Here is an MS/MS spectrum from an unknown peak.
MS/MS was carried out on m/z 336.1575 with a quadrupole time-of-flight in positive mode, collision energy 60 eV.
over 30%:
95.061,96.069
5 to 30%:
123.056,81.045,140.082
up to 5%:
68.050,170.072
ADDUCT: [M+H]+
FORMULA: C17H17N7O
SMILES: Cn1cncc1CC(=O)Nc1n[nH]c2c1c(-c1ccccc1)nn2C
